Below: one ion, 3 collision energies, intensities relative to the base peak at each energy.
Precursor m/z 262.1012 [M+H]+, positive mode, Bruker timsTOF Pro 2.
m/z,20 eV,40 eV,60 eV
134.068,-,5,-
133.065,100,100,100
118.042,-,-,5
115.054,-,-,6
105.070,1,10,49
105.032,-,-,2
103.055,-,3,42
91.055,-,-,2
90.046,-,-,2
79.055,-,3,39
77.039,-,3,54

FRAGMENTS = 133.065 C9H9O+, 105.070 C8H9+, 103.055 C8H7+, 79.055 C6H7+, 77.039 C6H5+
FORMULA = C13H15N3OS
SMILES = c1cc2c(cc1CNc1nnc(CC)s1)CCO2
NAME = N-[(2,3-dihydro-1-benzofuran-5-yl)methyl]-5-ethyl-1,3,4-thiadiazol-2-amine
